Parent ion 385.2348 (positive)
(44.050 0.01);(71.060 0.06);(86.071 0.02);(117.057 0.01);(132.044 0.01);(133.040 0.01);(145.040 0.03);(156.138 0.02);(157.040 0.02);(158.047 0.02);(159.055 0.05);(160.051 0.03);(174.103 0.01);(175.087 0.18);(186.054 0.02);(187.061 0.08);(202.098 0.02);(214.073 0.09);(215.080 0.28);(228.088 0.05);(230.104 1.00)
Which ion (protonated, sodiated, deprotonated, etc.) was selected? [M+H]+
Q: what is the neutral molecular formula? C20H28N6O2
Connectivity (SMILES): CN(C)c1ncn(-c2cccc(NC(=O)N3CCC(C4CCOCC4)C3)c2)n1
Instrument: Orbitrap ID-X
Collision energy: 60% (normalized)
